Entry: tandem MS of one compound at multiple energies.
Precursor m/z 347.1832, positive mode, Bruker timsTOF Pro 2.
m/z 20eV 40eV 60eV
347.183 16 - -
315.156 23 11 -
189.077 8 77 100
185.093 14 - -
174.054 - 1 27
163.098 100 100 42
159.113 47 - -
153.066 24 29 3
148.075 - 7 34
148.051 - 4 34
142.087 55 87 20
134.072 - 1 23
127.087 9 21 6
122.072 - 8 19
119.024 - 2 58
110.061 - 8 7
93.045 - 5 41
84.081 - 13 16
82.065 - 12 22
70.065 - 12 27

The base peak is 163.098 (C8H11N4+) when the collision energy is low and 189.077 (C9H9N4O+) when it is high.
1. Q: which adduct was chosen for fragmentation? [M+H]+
2. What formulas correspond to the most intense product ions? 315.156 C15H19N6O2+, 189.077 C9H9N4O+, 185.093 C8H13N2O3+, 163.098 C8H11N4+, 159.113 C7H15N2O2+, 153.066 C7H9N2O2+, 148.051 C7H6N3O+, 142.087 C7H12NO2+
3. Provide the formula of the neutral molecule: C16H22N6O3
4. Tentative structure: COC(=O)N1CCCC(NC(=O)Nc2cnc3c(c2)c(C)nn3C)C1
